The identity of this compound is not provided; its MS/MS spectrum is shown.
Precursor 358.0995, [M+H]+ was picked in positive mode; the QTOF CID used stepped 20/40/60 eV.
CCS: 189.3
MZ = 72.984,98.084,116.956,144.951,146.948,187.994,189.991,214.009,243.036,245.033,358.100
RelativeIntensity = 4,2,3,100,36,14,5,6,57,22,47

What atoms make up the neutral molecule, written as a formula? C15H20ClN3O3S. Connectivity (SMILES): O=C(CN1CCN(C(=O)c2ccc(Cl)s2)CC1)N1CCOCC1.
